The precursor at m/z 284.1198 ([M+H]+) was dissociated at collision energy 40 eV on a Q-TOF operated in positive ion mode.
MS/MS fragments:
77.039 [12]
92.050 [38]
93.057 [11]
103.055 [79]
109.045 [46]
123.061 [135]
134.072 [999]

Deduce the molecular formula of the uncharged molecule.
C16H14FN3O
Structure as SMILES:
c1ccc(CCC(=O)Nc2nc3ccccc3[nH]2)c(F)c1
